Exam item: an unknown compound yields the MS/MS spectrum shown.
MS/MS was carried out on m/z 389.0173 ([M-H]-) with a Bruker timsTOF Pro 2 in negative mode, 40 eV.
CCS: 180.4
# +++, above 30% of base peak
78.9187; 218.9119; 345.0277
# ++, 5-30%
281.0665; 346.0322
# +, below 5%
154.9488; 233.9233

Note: [M-H]- assumed; M = 389.0173 + 1.0073 = 390.0246 Da.
The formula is C14H19BrN2O4S (-0.8 ppm, RDBE 6).
Product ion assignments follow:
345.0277 C13H18BrN2O2S-, loss of carbon dioxide (CO2)
218.9119 C6H4BrO2S-, loss of C8H14N2O2
154.9488 C6H4Br-, loss of C8H14N2O4S
78.9187 Br-, loss of C14H18N2O4S; bromide
Pieces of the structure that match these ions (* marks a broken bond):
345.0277 *c1ccc(S(=O)(=O)NCCN2CCCCC2)c(Br)c1
218.9119 *c1ccc(S(*)(=O)=O)c(Br)c1
154.9488 *c1ccc(*)c(Br)c1
The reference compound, O=C(O)c1ccc(S(=O)(=O)NCCN2CCCCC2)c(Br)c1, has the formula C14H19BrN2O4S.
